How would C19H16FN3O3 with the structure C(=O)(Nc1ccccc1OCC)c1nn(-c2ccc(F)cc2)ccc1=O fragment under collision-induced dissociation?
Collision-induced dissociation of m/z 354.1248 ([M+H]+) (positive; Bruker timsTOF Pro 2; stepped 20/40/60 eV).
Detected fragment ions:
354.126;1.000(C19H17FN3O3+) 308.084;0.847(C17H11FN3O2+) 189.046;0.695(C10H6FN2O+) 134.041;0.390 145.040;0.251 336.115;0.193(C19H15FN3O2+) 217.042;0.188(C11H6FN2O2+) 160.044;0.139(C9H5FN2+) 107.030;0.108 161.051;0.101(C9H6FN2+) 141.045;0.095(C9H5N2+) 163.043;0.068
CCS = 250.6
